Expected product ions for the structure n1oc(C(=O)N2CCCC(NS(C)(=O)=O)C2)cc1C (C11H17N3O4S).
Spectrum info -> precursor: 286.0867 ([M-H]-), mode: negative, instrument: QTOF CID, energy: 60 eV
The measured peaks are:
{63.9631, 59} = O2S-
{64.9706, 11} = HO2S-
{78.9733, 100} = HNO2S-
{78.9857, 20} = CH3O2S-
{93.9965, 64} = CH4NO2S-
{120.0130, 3} = C3H6NO2S-
{177.0717, 2} = C6H13N2O2S-
Ion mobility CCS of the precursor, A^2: 162.2
